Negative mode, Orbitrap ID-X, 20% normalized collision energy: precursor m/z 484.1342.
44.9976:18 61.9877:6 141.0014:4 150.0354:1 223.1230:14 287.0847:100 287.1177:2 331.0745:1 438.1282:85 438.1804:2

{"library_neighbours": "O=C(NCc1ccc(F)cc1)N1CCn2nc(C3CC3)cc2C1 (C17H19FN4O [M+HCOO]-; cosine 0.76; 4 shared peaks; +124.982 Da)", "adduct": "[M+HCOO]-", "candidate_formulas": "C23H22FN3O3S (-1.4 ppm), C17H21F4N3O6 (-1.5 ppm), C28H22ClNO2 (+4.8 ppm); 116 CHNOPSFCl formulas within 5 ppm", "formula": "C23H22FN3O3S", "fragments": "438.1282 C23H21FN3O3S-, 223.1230 C15H15N2-, 141.0014 C6H5O2S-", "smiles": "O=C(NCc1ccc(F)cc1)Nc1ccc2c(c1)N(S(=O)(=O)c1ccccc1)CCC2"}
